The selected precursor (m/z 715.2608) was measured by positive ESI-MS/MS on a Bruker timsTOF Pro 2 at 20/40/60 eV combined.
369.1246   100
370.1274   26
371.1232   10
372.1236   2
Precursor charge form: [2M+Na]+. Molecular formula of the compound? C18H22N2O3S. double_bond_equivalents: 9.
